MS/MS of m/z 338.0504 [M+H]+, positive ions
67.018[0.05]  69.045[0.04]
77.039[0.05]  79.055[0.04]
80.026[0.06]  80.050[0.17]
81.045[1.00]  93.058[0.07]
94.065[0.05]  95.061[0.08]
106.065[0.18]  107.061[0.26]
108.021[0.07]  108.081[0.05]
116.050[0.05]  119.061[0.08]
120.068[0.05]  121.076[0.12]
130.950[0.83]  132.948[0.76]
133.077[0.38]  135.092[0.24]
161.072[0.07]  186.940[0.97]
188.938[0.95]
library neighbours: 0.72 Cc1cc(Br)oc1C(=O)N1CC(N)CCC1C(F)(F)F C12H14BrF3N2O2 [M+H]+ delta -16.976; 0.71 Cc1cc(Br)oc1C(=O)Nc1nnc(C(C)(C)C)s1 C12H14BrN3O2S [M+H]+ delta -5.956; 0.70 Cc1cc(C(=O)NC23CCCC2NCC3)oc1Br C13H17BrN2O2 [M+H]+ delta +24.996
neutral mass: 337.0426
formula: C14H16BrN3O2
name: 1-(5-bromo-3-methylfuran-2-carbonyl)-3-(1H-pyrazol-5-yl)piperidine
smiles: C(=O)(c1oc(Br)cc1C)N1CCCC(c2ccn[nH]2)C1
instrument: Bruker timsTOF Pro 2
collision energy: 60 eV
ccs: 166.2
